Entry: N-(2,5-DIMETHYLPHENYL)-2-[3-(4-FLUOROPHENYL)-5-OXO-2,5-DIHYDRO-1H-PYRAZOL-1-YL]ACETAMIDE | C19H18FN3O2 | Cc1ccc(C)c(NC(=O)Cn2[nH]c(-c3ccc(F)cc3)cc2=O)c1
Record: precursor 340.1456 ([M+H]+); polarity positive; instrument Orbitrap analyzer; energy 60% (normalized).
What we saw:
191.0613 / 999 [C10H8FN2O+]
164.0504 / 345
163.0664 / 442 [C9H8FN2+]
149.0508 / 107 [C8H6FN2+]
147.0238 / 219
122.0962 / 139 [C8H12N+]
122.0399 / 255
121.0446 / 451
